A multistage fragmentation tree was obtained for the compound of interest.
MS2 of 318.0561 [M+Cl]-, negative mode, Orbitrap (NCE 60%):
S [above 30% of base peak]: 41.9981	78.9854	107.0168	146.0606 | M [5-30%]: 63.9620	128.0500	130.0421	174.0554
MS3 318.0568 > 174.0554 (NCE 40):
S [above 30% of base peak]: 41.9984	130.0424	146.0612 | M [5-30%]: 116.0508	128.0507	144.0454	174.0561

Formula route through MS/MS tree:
C13H17ClNO4S- -(C3H9ClO2S)-> C10H8NO2-
Top-ranked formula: C13H17NO4S. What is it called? N-[(1S,2R)-2-hydroxy-2,3-dihydro-1H-inden-1-yl]-2-methanesulfonylpropanamide. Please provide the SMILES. CC(C(=O)NC1c2ccccc2CC1O)S(C)(=O)=O.
